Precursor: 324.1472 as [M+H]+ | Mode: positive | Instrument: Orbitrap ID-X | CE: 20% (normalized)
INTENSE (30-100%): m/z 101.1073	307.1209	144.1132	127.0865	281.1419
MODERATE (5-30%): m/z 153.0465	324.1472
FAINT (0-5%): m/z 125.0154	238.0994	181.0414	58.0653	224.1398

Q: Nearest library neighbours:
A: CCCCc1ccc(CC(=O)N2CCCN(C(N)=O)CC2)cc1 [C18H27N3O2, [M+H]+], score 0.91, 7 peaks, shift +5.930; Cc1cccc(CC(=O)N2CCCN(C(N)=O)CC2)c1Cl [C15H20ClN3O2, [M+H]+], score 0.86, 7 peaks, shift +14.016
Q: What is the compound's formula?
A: C16H22ClN3O2
Q: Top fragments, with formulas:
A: 307.1209 C16H20ClN2O2+, 281.1419 C15H22ClN2O+, 153.0465 C9H10Cl+, 144.1132 C6H14N3O+, 127.0865 C6H11N2O+, 125.0154 C7H6Cl+, 101.1073 C5H13N2+
Q: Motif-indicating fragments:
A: 125.0154 = chlorobenzyl
Q: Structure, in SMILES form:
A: CC(Cc1cccc(Cl)c1)C(=O)N1CCCN(C(N)=O)CC1
